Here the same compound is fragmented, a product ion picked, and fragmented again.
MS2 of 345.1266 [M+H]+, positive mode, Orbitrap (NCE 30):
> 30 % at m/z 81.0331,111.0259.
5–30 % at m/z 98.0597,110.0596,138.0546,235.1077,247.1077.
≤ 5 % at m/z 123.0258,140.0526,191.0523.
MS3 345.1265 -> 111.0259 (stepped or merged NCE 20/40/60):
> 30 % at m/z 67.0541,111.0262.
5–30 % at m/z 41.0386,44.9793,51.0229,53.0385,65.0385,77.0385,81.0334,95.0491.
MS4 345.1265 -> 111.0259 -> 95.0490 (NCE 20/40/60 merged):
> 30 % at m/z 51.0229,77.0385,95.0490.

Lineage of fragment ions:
C18H21N2O3S+ -(C12H14N2O3)-> C6H7S+
{"formula": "C18H20N2O3S", "smiles": "c1occc1CN(CCc1cccs1)C(=O)Cc1c(C)noc1C"}
